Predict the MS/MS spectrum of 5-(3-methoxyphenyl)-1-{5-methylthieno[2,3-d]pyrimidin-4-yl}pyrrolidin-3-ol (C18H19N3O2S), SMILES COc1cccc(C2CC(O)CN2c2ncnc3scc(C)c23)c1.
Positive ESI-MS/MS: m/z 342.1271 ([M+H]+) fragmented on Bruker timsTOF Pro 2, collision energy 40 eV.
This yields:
strong (>30%): 144.057 166.044 [C7H8N3S+] 191.028 [C9H7N2OS+] 208.054 [C9H10N3OS+]
medium (5-30%): 149.017 [C7H5N2S+] 150.025 [C7H6N2S+] 151.032 [C7H7N2S+] 159.081 [C11H11O+] 178.044 [C8H8N3S+] 179.052 181.044 307.091 [C18H15N2OS+] 324.117 [C18H18N3OS+] 342.128 [C18H20N3O2S+]
weak (<5%): 127.055 [C10H7+] 136.022 163.033 [C8H7N2S+] 292.067 [C17H12N2OS+] 297.107 [C17H17N2OS+] 308.089
